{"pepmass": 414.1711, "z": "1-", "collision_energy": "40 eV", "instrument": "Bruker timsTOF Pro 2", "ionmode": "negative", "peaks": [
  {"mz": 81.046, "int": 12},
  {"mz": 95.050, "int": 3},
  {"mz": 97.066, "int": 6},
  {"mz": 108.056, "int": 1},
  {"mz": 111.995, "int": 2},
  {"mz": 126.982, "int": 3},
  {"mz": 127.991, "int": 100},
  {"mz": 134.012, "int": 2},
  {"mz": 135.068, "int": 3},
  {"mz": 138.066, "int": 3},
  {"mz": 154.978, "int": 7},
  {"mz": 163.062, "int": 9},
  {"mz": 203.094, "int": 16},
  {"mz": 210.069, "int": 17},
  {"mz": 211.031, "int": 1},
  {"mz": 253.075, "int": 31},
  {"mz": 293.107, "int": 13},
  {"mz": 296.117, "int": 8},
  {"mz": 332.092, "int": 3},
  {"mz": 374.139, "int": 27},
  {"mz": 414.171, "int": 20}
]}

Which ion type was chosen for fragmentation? [M-H]-. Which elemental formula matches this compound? C21H26ClN5O2. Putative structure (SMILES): O=C(NCc1nnc(C2CC2)n1C1CC1)c1cnc(OC2CCCCC2)c(Cl)c1.
